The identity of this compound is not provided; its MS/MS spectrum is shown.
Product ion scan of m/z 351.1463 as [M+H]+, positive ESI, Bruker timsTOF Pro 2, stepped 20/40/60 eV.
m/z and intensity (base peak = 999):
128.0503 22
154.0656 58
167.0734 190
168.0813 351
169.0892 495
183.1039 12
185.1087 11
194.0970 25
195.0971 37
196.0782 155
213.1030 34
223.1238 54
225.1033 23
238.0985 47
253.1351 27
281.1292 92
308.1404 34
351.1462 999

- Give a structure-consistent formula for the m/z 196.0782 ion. C13H10NO+
- Suggest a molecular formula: C19H18N4O3
- double_bond_equivalents: 13
- Which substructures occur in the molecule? amide, benzene ring, pyridine, morpholine
- Assigned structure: O=C(c1cc(C2CC2)nc2ccccc12)N1CCOCC1c1ncon1
- Identify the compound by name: 2-cyclopropyl-4-[3-(1,2,4-oxadiazol-3-yl)morpholine-4-carbonyl]quinoline
